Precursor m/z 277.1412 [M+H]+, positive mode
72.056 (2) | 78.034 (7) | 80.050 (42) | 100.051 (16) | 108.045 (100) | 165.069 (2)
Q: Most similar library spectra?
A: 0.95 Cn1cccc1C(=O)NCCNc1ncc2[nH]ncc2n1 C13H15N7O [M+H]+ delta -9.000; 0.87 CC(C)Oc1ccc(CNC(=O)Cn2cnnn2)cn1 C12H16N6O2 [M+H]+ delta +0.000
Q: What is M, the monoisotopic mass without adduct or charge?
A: 276.1335
Q: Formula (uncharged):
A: C12H16N6O2
Q: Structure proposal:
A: CC(C)Oc1ncccc1CNC(=O)Cn1cnnn1
Q: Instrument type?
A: Bruker timsTOF Pro 2
Q: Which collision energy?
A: 40 eV
Q: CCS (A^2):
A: 163.2
